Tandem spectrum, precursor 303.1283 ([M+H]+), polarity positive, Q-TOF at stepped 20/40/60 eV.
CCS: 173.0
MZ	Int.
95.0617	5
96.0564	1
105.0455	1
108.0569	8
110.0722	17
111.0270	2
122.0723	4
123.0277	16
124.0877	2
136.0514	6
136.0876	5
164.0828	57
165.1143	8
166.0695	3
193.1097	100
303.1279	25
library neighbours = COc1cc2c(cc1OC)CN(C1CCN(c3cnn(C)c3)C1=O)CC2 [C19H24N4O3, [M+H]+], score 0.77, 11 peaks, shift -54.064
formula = C15H18N4OS
fragments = 193.1097 C9H13N4O+, 164.0828 C8H10N3O+, 123.0277 C7H7S+, 110.0722 C5H8N3+, 108.0569 C5H6N3+
smiles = Cn1cc(N2CCC(N3CCc4sccc4C3)C2=O)cn1
